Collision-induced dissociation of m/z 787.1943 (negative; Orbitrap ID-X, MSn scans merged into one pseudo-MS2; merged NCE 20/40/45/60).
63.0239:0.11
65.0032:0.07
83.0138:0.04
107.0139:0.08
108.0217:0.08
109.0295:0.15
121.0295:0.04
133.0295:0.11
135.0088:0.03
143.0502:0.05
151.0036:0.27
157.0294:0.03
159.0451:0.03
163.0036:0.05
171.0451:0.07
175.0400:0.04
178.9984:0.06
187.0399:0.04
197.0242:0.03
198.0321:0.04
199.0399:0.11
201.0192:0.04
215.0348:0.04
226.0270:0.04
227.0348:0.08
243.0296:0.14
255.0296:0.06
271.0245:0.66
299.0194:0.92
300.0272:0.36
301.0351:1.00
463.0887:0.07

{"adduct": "[M-H]-", "formula": "C33H40O22", "np_class": "Shikimates and Phenylpropanoids > Flavonoids > Flavonols", "name": "Quercetin 3-O-beta-D-glucose-7-O-beta-D-gentiobioside", "smiles": "O=c1c(OC2OC(CO)C(O)C(O)C2O)c(-c2ccc(O)c(O)c2)oc2cc(OC3OC(COC4OC(CO)C(O)C(O)C4O)C(O)C(O)C3O)cc(O)c12", "reported_from": "Gleditsia triacanthos"}
